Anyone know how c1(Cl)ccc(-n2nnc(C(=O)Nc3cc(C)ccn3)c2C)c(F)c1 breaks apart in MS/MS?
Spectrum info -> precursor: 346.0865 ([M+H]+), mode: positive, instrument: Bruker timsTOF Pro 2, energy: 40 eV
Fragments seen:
m/e: 92.0500, 109.0767, 135.0544, 135.0925, 145.0103, 145.0773, 146.0847, 149.0715, 170.0176, 173.0721, 182.0178, 210.0211
RA: 165, 65, 159, 54, 87, 122, 136, 134, 999, 61, 347, 123
assignment: C6H6N+, -, C7H7N2O+, -, -, -, -, -, -, -, -, -
CCS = 181.6
